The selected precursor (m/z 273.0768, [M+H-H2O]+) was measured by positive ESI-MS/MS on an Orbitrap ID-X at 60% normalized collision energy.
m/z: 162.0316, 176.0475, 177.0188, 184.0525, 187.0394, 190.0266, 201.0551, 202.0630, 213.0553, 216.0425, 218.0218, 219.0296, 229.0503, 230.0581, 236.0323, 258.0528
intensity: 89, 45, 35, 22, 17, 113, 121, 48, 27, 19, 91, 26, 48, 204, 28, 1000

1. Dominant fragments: 258.0528 C14H10O5+, 230.0581 C13H10O4+, 218.0218 C11H6O5+, 201.0551 C12H9O3+, 190.0266 C10H6O4+
2. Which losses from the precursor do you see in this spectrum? CH3 (a methyl radical) to 258.0528
3. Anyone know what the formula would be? C15H14O6
4. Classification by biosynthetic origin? Polyketides; Naphthalenes
5. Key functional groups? ketone; phenol; alcohol; methoxy; benzene ring
6. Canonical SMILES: COc1cc(O)cc2cc3c(c(O)c12)C(=O)CC(C)(O)O3
7. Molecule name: O8-Demethylfonsecin B
